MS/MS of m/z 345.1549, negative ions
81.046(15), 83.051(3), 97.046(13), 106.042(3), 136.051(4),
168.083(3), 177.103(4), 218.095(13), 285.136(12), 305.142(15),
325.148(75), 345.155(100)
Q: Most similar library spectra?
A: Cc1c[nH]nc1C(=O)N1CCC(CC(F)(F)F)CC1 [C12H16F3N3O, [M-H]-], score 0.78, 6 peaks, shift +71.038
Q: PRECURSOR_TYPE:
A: [M-H]-
Q: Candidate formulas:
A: C15H21F3N4O2 (+1.5 ppm), C13H18N10O2 (+2.2 ppm), C11H26N2O10 (+9.9 ppm); 59 CHNOPSFCl formulas within 10 ppm
Q: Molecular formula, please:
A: C15H21F3N4O2
Q: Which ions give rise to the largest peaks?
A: 325.148 C15H19F2N4O2-; 305.142 C15H18FN4O2-; 285.136 C15H17N4O2-; 218.095 C11H12N3O2-; 81.046 C4H5N2-
Q: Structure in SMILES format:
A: C1CCC(C(=O)N(CC)CC(F)(F)F)CN1C(=O)c1cn[nH]c1C
Q: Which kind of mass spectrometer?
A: Bruker timsTOF Pro 2
Q: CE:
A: stepped 20/40/60 eV
Q: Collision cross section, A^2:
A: 173.8
